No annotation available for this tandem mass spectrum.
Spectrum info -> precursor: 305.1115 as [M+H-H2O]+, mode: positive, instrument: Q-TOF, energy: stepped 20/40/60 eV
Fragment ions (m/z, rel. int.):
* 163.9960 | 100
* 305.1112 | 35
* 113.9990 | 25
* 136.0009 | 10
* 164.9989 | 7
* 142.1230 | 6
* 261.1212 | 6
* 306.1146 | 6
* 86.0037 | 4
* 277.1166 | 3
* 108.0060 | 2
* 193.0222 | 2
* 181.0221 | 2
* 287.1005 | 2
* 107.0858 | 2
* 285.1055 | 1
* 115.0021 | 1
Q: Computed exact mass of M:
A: 322.1140
Q: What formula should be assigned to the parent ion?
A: C13H16F3N2O3+
Q: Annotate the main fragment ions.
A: 261.1212 C12H16F3N2O+, 163.9960 C5HF3NO2+, 142.1230 C8H16NO+, 136.0009 C4HF3NO+
Q: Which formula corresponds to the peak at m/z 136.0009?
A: C4HF3NO+
Q: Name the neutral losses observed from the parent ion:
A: CO2 (carbon dioxide) to 261.1212
Q: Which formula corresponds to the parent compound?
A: C13H17F3N2O4
Q: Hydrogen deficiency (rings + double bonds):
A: 5
Q: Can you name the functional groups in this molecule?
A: carboxylic acid; amide; trifluoromethyl
Q: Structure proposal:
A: CC(C)CC(CNC(=O)c1ncoc1C(F)(F)F)CC(=O)O
